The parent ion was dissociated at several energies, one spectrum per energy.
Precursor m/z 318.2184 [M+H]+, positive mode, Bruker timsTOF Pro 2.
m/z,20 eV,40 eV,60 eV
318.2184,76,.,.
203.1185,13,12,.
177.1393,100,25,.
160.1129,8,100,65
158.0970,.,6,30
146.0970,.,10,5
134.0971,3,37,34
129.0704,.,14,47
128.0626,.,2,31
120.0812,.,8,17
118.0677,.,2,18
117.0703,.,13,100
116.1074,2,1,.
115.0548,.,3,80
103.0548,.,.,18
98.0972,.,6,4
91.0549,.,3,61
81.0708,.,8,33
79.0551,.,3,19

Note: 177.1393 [C11H17N2+] is the top peak at low CE, replaced by 117.0703 [C9H9+] once the energy is high.
Question: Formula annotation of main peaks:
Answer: 203.1185 C12H15N2O+, 177.1393 C11H17N2+, 160.1129 C11H14N+, 158.0970 C11H12N+, 146.0970 C10H12N+, 134.0971 C9H12N+, 129.0704 C10H9+, 128.0626 C10H8+
Question: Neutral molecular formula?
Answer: C18H27N3O2
Question: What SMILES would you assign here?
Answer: CN1CCC(NC(=O)NC2CCCCC2O)C1c1ccccc1
